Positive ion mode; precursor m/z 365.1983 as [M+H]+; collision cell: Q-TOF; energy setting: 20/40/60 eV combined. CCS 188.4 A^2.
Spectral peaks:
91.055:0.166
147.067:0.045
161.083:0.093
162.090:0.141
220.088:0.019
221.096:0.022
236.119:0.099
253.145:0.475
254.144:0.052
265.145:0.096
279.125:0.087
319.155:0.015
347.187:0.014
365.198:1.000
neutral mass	364.1899
precursor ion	C21H25N4O2+
fragments	279.125 C16H15N4O+; 265.145 C16H17N4+; 253.145 C15H17N4+; 236.119 C15H14N3+; 161.083 C8H9N4+; 91.055 C7H7+
diagnostic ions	91.055 = benzyl/tropylium
formula	C21H24N4O2
rdbe	12
groups	amide, benzene ring, pyrimidine
smiles	n1cnc2c(c1NC(=O)C1CCCOC1)c(C)c(C)n2Cc1ccccc1
